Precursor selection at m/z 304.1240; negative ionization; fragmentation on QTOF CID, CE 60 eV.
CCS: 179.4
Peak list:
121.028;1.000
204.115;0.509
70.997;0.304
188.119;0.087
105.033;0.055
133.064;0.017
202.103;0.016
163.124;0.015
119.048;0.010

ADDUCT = [M-H]-
FORMULA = C14H19N5OS
SMILES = Cc1nnsc1C(=O)Nc1cc(CC2CCCCC2)n[nH]1
